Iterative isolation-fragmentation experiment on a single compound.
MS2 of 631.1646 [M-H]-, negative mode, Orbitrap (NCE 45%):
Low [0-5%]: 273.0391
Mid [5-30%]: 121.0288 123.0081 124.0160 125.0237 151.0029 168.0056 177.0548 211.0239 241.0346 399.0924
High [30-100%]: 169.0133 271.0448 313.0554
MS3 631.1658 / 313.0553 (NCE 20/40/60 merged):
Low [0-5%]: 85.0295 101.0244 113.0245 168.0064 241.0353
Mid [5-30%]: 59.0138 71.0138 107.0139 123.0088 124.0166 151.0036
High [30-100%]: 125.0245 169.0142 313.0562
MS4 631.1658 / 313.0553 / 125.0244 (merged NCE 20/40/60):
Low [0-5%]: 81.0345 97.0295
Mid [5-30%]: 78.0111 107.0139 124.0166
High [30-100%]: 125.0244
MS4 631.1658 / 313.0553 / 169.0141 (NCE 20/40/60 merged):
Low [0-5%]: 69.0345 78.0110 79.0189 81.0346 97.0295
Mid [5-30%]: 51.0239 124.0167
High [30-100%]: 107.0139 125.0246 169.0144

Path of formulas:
C30H31O15-, minus C17H18O6 gives C13H13O9-, minus C7H8O6 gives C6H5O3-
C30H31O15-, minus C17H18O6 gives C13H13O9-, minus C6H8O4 gives C7H5O5-
{"formula": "C30H32O15", "class": "Prenol lipids", "name": "galloylpaeoniflorin", "smiles": "CC12CC3(O)OC(O1)C1(COC(=O)c4ccccc4)C3CC21OC1OC(COC(=O)c2cc(O)c(O)c(O)c2)C(O)C(O)C1O"}
